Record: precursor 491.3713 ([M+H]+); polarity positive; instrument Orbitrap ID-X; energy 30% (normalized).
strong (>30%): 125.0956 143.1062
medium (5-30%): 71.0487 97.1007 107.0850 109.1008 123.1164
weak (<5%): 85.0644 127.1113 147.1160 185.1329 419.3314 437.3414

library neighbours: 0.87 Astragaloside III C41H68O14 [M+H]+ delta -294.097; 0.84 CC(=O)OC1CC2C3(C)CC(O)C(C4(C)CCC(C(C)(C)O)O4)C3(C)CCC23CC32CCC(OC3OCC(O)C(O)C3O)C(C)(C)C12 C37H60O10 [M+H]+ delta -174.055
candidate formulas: C34H50S (+1.4 ppm), C30H50O5 (-3.7 ppm), C20H47N10O2P (+3.9 ppm); 18 CHNOPSFCl formulas within 5 ppm
formula: C30H50O5
rdbe: 6
class: Lipids and lipid-like molecules > Prenol lipids > Terpene glycosides
np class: Terpenoids / Triterpenoids / Cycloartane triterpenoids
smiles: CC(C)(O)C1CCC(C)(C2C(O)CC3(C)C4CC(O)C5C(C)(C)C(O)CCC56CC46CCC23C)O1
name: Cycloastragenol
main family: Fabaceae
